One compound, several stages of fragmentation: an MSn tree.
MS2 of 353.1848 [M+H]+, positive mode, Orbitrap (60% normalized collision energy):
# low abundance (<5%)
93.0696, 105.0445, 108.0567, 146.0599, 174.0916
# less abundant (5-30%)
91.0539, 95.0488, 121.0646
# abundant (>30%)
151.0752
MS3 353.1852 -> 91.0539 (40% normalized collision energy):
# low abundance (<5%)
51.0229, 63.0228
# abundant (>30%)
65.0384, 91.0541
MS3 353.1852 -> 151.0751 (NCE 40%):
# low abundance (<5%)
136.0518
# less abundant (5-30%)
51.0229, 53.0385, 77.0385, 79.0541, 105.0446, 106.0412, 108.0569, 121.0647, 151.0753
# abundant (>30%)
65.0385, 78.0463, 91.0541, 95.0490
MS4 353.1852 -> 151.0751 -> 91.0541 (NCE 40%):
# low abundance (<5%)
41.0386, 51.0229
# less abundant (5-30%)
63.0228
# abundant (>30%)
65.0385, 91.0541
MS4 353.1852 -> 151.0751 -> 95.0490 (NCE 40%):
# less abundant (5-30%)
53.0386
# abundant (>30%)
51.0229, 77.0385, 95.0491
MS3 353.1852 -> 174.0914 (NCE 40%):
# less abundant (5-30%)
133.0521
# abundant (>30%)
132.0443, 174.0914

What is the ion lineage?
C21H25N2O3+ -(C14H18N2O3)-> C7H7+
C21H25N2O3+ -(C12H14N2O)-> C9H11O2+ -(C2H4O2)-> C7H7+
C21H25N2O3+ -(C12H14N2O)-> C9H11O2+ -(C3H4O)-> C6H7O+
C21H25N2O3+ -(C10H13NO2)-> C11H12NO+
What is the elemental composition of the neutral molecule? C21H24N2O3
2D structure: C1CCC(c2nc3ccccc3o2)CN1Cc1cc(OC)cc(OC)c1
